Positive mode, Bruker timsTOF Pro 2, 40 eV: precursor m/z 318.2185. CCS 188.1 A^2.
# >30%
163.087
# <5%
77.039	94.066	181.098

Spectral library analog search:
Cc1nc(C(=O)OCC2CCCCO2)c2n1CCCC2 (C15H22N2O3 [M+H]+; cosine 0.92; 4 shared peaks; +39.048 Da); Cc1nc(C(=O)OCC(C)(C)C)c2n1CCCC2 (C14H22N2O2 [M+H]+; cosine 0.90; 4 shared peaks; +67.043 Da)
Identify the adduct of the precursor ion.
[M+H]+
Which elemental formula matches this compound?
C18H27N3O2
What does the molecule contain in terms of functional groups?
amide; imidazole
Predicted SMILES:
CCOC1CC(NC(=O)c2nc(C)n3c2CCCC3)C12CCC2
